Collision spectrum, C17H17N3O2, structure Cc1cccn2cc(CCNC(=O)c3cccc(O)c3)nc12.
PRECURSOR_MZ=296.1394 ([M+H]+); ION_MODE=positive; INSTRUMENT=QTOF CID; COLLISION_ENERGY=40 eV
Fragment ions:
92.0502 = 0.03
93.0343 = 0.12
121.0293 = 0.29
147.0919 = 0.03
159.0926 = 1.00
176.1187 = 0.03
CCS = 170.7
